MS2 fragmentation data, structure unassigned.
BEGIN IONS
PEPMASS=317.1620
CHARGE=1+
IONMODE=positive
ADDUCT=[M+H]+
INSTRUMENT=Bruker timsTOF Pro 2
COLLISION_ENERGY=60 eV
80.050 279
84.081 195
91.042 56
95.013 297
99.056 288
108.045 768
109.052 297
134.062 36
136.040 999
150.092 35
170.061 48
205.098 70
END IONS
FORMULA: C16H20N4O3
SMILES: Cc1nc(O)ccc1C(=O)NC1CCCC1Oc1cnn(C)c1
NAME: 6-hydroxy-2-methyl-N-[(1S,2R)-2-[(1-methyl-1H-pyrazol-4-yl)oxy]cyclopentyl]pyridine-3-carboxamide
